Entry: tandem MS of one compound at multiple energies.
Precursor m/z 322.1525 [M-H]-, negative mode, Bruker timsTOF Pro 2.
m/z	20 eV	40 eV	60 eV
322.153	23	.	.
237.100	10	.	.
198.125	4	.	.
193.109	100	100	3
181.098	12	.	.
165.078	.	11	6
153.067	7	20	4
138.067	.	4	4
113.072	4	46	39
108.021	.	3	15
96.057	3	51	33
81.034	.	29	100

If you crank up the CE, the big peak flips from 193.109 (C9H13N4O-) to 81.034 (C5H5O-).
Product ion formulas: 237.100 C10H13N4O3-; 193.109 C9H13N4O-; 181.098 C9H13N2O2-; 165.078 C7H9N4O-; 153.067 C7H9N2O2-; 113.072 C5H9N2O-; 108.021 C4H2N3O-; 96.057 C4H6N3-. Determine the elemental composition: C14H21N5O4. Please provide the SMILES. CC(C)NC(=O)N1CCCC1C(=O)Nc1ccn(CC(=O)O)n1.
